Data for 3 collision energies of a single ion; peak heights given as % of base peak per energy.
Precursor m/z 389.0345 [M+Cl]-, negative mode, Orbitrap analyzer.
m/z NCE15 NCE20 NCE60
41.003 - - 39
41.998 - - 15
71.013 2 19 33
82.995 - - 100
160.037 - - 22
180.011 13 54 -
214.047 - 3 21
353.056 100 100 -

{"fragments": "41.998 CNO-, 41.003 C2HO-", "formula": "C16H13F3N2O2S", "smiles": "O=C(Nc1ccccc1C(F)(F)F)C1CN(C(=O)c2cccs2)C1"}
